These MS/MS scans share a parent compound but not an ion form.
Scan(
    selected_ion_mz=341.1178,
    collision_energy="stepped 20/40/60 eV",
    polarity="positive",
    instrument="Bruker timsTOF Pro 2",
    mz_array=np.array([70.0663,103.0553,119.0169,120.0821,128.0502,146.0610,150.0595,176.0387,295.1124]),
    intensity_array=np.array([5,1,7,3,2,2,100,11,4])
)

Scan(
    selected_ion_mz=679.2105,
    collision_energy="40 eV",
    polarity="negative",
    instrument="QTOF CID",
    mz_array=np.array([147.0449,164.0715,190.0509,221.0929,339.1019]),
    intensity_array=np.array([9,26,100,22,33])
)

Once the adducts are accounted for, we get 340.1105 from 341.1178 as [M+H]+, 340.1089 from 679.2105 as [2M-H]-.
Q: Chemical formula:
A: C15H20N2O5S
Q: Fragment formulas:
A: from the [M+H]+ precursor, 295.1124 C14H19N2O3S+, 176.0387 C6H10NO3S+, 150.0595 C5H12NO2S+, 119.0169 C4H7O2S+, 70.0663 C4H8N+
Q: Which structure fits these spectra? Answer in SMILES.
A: CN(C(=O)NC(Cc1ccccc1)C(=O)O)C1CCS(=O)(=O)C1
